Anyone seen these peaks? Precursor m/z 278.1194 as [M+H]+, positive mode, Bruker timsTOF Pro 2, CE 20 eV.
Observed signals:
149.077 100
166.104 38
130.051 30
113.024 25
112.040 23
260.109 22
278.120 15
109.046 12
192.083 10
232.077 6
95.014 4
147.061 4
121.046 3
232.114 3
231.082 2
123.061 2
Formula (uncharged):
C15H16FNO3
2D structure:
O=C(O)C1(C(=O)NCC2(c3ccccc3F)CC2)CC1
Q: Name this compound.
1-({[1-(2-fluorophenyl)cyclopropyl]methyl}carbamoyl)cyclopropane-1-carboxylic acid
